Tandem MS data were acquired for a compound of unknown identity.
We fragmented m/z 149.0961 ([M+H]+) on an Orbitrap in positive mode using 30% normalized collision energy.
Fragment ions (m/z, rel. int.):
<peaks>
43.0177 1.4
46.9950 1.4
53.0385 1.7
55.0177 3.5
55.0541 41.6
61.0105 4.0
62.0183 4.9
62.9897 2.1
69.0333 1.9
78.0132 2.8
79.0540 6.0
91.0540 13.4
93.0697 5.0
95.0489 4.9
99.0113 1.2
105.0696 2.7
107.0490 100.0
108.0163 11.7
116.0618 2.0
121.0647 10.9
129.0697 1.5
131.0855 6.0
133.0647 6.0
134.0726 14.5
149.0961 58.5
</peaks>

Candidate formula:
C10H12O
What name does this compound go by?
Nezukone
Structure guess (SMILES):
CC(C)c1cccc(=O)cc1
